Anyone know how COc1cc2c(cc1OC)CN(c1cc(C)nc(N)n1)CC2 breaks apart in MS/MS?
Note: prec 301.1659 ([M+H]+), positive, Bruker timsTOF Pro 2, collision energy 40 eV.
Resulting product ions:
pk 108.056 0.089 = C5H6N3+, pk 124.075 0.060, pk 125.082 0.061 = C5H9N4+, pk 137.083 1.000 = C6H9N4+, pk 146.073 0.080 = C8H8N3+, pk 162.068 0.047, pk 165.091 0.070 = C10H13O2+, pk 177.091 0.064 = C11H13O2+, pk 256.132 0.069, pk 257.140 0.149 = C14H17N4O+, pk 285.135 0.955 = C15H17N4O2+, pk 301.166 0.102 = C16H21N4O2+
